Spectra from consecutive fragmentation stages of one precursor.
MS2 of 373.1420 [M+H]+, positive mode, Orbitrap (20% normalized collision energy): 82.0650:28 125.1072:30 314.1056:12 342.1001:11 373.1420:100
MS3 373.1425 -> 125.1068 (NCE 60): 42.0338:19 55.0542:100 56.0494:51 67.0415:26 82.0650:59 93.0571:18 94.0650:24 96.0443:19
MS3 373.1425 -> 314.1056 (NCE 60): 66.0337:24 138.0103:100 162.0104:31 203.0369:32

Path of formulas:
C19H22ClN4O2+ -(C12H9ClN2O2)-> C7H13N2+
C19H22ClN4O2+ -(C2H5NO)-> C17H17ClN3O+
Neutral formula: C19H21ClN4O2. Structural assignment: CNC(=O)C1CCN(C(=O)c2cc(C)nc(-c3ccc(Cl)cc3)n2)CC1.
